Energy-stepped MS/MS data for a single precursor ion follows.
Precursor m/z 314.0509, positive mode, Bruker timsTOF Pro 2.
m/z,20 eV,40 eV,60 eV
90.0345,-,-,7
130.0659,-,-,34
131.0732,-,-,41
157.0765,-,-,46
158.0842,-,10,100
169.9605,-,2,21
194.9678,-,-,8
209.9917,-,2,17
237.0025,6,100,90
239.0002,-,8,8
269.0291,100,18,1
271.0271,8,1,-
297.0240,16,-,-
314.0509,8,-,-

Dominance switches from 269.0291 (C11H14BrN2O+) to 158.0842 (C10H10N2+) across the collision energy range.
Adduct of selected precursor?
[M+H]+
Major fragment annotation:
297.0240 C12H14BrN2O2+, 269.0291 C11H14BrN2O+, 237.0025 C10H10BrN2+, 209.9917 C9H9BrN+, 169.9605 C6H5BrN+, 158.0842 C10H10N2+, 157.0765 C10H9N2+
What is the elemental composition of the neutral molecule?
C12H16BrN3O2
Give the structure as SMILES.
COC1CC(C(N)=O)N(c2cc(C)c(Br)cn2)C1
